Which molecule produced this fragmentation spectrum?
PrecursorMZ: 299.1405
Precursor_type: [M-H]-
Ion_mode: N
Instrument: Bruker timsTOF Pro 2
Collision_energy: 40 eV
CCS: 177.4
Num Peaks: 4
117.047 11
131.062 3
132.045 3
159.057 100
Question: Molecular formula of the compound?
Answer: C17H20N2O3
Question: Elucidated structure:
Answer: O=C(CC1(O)CCCCC1)Nc1cccc(-c2ncco2)c1
Question: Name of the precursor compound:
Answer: 2-(1-hydroxycyclohexyl)-N-[3-(1,3-oxazol-2-yl)phenyl]acetamide
